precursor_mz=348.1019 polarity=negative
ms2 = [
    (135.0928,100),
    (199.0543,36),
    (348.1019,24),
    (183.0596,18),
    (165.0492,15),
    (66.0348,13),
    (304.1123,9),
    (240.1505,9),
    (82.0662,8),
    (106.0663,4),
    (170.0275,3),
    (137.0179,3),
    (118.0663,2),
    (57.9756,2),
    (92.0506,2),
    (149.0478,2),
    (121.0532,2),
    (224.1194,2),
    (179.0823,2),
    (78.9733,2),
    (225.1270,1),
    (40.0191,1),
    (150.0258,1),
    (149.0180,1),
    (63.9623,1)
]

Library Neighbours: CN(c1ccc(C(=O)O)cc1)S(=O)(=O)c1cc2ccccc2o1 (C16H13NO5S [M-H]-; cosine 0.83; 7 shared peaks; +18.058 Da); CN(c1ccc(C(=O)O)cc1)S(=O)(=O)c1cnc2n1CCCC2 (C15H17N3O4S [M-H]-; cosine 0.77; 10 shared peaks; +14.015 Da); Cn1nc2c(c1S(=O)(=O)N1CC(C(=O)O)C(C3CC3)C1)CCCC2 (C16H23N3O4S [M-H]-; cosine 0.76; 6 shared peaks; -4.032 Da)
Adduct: [M-H]-
Formula: C16H19N3O4S
Precursor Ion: C16H18N3O4S-
Smiles: CN(c1ccc(C(=O)O)cc1)S(=O)(=O)c1c2c(nn1C)CCCC2
Instrument: Orbitrap ID-X, MSn scans merged into one pseudo-MS2
Collision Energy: NCE 20/30/40/60 merged
